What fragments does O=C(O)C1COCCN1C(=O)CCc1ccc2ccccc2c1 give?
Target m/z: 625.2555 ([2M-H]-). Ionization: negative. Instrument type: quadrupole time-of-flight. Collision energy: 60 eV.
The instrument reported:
- >30%: 155.087 [C12H11-]	199.076
- 5-30%: 130.051 [C5H8NO3-]
- <5%: 181.066 [C13H9O-]	312.124 [C18H18NO4-]
CCS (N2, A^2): 238.9
